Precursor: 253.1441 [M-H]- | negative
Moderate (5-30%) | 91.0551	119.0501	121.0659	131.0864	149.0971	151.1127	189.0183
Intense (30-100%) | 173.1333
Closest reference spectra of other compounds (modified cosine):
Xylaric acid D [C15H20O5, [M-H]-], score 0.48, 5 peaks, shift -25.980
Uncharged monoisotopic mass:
254.1518
Possible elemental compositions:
C12H24F2OS (-0.9 ppm), C9H23ClN4O2 (+1.7 ppm), C14H22O4 (-1.7 ppm), C7H19FN6O3 (+4.4 ppm), C7H22N6O2S (-4.4 ppm); 7 CHNOPSFCl formulas within 5 ppm
Anyone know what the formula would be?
C14H22O4
Best-matching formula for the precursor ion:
C14H21O4-
Identify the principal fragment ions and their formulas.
173.1333 C13H17-, 151.1127 C10H15O-, 131.0864 C10H11-, 121.0659 C8H9O-, 91.0551 C7H7-
Molecule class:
Lipids and lipid-like molecules > Prenol lipids > Monoterpenoids
Classification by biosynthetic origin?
Terpenoids; Sesquiterpenoids
Structure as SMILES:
CC(C)C1CCC(CO)=CC1C=C(CO)C(=O)O
Compound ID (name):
Gliocladic acid
Instrument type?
Orbitrap ID-X
Energy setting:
NCE 60%
